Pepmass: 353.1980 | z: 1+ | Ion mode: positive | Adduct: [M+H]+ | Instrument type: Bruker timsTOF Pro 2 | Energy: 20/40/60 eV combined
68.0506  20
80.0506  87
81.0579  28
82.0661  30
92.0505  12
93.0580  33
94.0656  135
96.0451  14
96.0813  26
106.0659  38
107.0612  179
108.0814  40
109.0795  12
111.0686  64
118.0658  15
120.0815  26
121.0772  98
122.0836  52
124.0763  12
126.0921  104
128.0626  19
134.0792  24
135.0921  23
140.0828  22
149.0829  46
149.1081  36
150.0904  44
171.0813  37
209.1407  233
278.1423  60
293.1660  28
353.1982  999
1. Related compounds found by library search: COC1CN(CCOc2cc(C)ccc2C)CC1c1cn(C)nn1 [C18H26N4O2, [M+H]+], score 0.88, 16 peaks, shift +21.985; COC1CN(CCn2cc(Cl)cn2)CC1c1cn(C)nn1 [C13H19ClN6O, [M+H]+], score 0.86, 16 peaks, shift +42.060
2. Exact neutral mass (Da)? 352.1899
3. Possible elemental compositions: C20H24N4O2 (+2.3 ppm), C16H29FO7 (+2.8 ppm), C17H25F5N2 (-8.7 ppm); 40 CHNOPSFCl formulas within 10 ppm
4. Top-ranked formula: C20H24N4O2
5. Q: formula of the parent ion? C20H25N4O2+
6. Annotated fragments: 209.1407 C10H17N4O+, 107.0612 C6H7N2+, 94.0656 C6H8N+
7. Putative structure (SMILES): COC1CN(CCOc2cccc3ccccc23)CC1c1cn(C)nn1
